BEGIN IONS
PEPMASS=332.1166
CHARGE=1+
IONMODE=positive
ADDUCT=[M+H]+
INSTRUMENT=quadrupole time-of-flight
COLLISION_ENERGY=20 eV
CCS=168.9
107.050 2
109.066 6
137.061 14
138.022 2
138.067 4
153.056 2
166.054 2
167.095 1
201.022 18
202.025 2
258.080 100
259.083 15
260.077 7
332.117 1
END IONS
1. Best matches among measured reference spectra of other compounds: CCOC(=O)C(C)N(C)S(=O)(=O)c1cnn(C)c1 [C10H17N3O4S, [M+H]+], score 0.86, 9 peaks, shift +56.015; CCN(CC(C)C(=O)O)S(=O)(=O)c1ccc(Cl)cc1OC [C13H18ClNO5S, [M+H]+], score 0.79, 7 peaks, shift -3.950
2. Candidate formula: C14H21NO6S
3. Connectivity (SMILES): CCOC(=O)C(C)N(C)S(=O)(=O)c1cc(OC)ccc1OC
